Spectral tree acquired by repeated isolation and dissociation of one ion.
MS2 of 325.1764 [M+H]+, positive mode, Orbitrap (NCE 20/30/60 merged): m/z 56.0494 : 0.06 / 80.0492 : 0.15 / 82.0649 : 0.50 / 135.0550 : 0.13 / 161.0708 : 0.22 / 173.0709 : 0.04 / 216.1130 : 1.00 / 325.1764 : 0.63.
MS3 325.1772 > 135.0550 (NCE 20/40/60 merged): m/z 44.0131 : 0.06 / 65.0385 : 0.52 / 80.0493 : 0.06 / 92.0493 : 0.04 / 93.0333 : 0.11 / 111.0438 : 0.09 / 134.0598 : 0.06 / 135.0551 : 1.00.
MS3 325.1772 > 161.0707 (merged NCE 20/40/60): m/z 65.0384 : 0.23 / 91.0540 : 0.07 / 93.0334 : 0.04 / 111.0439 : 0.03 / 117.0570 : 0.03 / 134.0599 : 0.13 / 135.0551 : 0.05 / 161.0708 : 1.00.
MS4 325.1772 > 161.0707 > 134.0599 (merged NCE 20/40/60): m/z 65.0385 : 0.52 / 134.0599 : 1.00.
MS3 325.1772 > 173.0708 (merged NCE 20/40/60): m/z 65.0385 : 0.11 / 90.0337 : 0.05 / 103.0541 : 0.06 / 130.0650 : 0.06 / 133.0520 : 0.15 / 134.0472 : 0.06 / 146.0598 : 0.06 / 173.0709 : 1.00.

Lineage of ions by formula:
C17H21N6O+ -(C10H14N4)-> C7H7N2O+
C17H21N6O+ -(C8H12N4)-> C9H9N2O+ -(CHN)-> C8H8NO+
C17H21N6O+ -(C7H12N4)-> C10H9N2O+
What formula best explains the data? C17H20N6O. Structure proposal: c1ccc2oc(N3CCN(Cc4nnc5n4CCC5)CC3)nc2c1.
